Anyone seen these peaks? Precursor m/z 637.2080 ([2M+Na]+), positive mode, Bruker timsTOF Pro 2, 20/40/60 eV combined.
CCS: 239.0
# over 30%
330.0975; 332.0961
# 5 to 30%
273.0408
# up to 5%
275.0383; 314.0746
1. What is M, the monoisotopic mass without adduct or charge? 307.1088
2. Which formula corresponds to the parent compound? C15H18ClN3O2
3. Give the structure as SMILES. C1CC1NC(=O)NC1CCCN(c2ccccc2Cl)C1=O
